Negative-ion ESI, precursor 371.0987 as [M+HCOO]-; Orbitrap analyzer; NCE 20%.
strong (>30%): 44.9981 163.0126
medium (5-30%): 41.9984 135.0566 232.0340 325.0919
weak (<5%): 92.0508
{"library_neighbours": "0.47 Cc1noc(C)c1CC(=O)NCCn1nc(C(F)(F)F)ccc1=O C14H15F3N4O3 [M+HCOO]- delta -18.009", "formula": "C14H13F3N4O2", "neutral_losses": "CH2O2 (formic acid from the adduct) to 325.0919", "diagnostic_ions": "41.9984 = cyanate", "smiles": "O=C(NCCn1nc(C(F)(F)F)ccc1=O)Nc1ccccc1"}
